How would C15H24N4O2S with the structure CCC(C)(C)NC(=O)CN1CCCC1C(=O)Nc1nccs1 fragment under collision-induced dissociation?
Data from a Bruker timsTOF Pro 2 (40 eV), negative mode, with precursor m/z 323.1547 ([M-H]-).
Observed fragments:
strong (>30%): 99.002 [C3H3N2S-]
medium (5-30%): 97.995 [C3H2N2S-] 128.108 [C7H14NO-] 136.052 150.068 [C7H8N3O-] 194.039 [C8H8N3OS-] 196.055 [C8H10N3OS-] 208.054 [C9H10N3OS-] 265.167 323.154 [C15H23N4O2S-]
weak (<5%): 71.991 138.067 [C6H8N3O-] 152.083 [C7H10N3O-] 174.067 195.151 [C11H19N2O-]
Ion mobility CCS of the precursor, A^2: 175.6
